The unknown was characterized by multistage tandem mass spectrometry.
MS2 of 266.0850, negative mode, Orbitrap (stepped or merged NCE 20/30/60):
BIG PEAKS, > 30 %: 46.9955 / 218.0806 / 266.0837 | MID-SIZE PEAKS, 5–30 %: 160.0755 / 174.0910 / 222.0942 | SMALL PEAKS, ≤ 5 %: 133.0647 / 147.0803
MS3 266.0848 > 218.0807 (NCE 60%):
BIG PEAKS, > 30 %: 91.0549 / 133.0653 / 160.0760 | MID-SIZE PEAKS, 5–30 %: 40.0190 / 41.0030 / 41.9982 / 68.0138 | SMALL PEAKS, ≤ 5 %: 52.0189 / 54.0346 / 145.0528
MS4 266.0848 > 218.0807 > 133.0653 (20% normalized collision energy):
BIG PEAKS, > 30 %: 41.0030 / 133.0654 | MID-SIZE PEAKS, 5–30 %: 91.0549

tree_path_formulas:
C13H16NO3S- -(CH4S)-> C12H12NO3- -(C3H3NO2)-> C9H9O-
ADDUCT	[M-H]-
FORMULA	C13H17NO3S
SMILES	C(CSC)C(NC(=O)c1ccc(C)cc1)C(=O)O
